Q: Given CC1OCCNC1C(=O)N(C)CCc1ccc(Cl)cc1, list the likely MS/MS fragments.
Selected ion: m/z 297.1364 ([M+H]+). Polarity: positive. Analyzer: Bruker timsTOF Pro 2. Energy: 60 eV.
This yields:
+ (0-5%): 85.0533 [C4H7NO+]
++ (5-30%): 67.0423 [C4H5N+] 70.0662 [C4H8N+] 72.0813 [C4H10N+] 77.0394 [C6H5+] 80.0502 [C5H6N+]
+++ (30-100%): 82.0659 [C5H8N+] 100.0762 [C5H10NO+] 103.0549 [C8H7+] 139.0313 [C8H8Cl+]
Collision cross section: 161.1
